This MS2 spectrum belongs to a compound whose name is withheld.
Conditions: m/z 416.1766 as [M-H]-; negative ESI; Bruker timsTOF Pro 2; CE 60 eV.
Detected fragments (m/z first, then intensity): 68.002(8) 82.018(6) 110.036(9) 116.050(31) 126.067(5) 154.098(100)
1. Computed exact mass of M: 417.1835
2. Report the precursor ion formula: C20H26N5O3S-
3. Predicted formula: C20H27N5O3S
4. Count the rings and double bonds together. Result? 10
5. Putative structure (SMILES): CCN(CC)Cc1nc(C2(NS(=O)(=O)c3cc(C#N)ccc3C)CCCC2)no1
